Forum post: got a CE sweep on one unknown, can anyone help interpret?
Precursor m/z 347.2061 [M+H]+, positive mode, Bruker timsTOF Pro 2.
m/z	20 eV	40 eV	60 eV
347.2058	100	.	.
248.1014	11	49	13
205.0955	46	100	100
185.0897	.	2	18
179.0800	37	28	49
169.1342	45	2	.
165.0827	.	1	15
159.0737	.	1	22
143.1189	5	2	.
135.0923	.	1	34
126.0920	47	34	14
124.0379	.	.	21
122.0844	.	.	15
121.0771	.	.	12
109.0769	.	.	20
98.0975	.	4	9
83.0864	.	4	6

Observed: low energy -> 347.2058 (C16H26F3N4O+) base peak; high energy -> 205.0955 (C9H12F3N2+) base peak.
1. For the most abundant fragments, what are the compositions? 248.1014 C10H13F3N3O+, 205.0955 C9H12F3N2+, 179.0800 C7H10F3N2+, 169.1342 C9H17N2O+, 165.0827 C9H10FN2+, 126.0920 C7H12NO+, 122.0844 C7H10N2+
2. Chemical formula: C16H25F3N4O
3. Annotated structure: Cc1nn(CC(F)(F)F)c(C)c1C(C)NC(=O)N1CCCCCC1
